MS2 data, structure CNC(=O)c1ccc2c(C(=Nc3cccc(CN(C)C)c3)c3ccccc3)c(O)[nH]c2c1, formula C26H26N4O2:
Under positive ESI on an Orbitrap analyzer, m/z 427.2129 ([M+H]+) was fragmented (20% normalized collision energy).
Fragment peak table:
297.138 | 3 <C21H17N2+>
325.133 | 12 <C22H17N2O+>
370.191 | 2 <C24H24N3O+>
382.155 | 100 <C24H20N3O2+>
396.170 | 7 <C25H22N3O2+>
427.213 | 64 <C26H27N4O2+>
